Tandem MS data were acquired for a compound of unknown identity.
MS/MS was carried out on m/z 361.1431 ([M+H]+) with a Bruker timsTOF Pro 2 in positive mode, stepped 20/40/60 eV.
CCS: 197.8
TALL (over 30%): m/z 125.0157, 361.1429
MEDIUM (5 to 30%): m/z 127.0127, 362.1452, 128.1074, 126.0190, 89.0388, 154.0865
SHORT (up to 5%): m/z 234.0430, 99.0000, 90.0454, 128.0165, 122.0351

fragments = 234.0430 C11H9ClN3O+; 154.0865 C8H12NO2+; 128.1074 C7H14NO+; 125.0157 C7H6Cl+; 89.0388 C7H5+
formula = C18H21ClN4O2
groups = urea; benzene ring; pyrrolidine; pyrazole; aryl chloride
smiles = O=C(Nc1cnn(Cc2ccc(Cl)cc2)c1)N1CCC2(CCOC2)C1
